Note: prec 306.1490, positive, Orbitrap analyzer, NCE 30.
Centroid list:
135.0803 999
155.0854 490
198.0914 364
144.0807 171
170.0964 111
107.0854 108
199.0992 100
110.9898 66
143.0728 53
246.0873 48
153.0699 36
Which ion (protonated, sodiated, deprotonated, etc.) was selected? [M+H]+. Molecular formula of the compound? C20H19NO2. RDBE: 12. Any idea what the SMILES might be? c12ccccc1c(NC(=O)C(C)Oc1ccc(C)cc1)ccc2. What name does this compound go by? 2-(4-methylphenoxy)-N-(1-naphthyl)propanamide.
